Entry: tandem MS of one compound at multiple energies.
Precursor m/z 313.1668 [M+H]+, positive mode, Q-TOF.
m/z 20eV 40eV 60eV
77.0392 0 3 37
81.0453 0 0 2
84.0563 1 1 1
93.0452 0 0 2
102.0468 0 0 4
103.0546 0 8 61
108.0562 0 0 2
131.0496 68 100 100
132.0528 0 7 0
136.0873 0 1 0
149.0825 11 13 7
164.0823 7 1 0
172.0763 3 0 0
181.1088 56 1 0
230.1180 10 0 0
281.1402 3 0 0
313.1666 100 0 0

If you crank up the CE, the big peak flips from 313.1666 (C17H21N4O2+) to 131.0496 (C9H7O+).
{"fragments": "181.1088 C8H13N4O+; 149.0825 C7H9N4+; 131.0496 C9H7O+; 103.0546 C8H7+; 77.0392 C6H5+", "formula": "C17H20N4O2", "smiles": "C(c1coc2ccccc12)N1CC(OC)CC1c1nc(C)n[nH]1"}
